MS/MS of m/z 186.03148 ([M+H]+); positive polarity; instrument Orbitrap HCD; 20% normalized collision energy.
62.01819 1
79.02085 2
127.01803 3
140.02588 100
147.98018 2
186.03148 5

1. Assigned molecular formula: C8H8ClNO2
2. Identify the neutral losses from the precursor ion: CH2O2 (formic acid (or H2O + CO)) to 140.02588
3. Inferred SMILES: O=C(O)CNc1ccc(Cl)cc1
